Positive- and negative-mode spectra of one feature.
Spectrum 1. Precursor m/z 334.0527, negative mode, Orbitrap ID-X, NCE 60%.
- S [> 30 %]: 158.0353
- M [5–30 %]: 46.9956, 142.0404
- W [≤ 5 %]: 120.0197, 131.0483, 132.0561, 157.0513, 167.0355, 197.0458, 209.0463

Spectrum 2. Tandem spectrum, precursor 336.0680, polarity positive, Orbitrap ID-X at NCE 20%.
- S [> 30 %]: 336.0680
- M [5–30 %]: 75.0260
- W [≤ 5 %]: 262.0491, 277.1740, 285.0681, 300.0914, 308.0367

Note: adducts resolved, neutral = 335.0600 from 334.0527 as [M-H]-, 335.0607 from 336.0680 as [M+H]+.
{"formula": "C14H14ClN5OS", "fragments": "from the [M-H]- precursor, 209.0463 C11H5N4O-; 120.0197 C5H2N3O-; 46.9956 CH3S-", "smiles": "CSCCNc1cnn(-c2nc3ccccc3[nH]2)c(=O)c1Cl"}
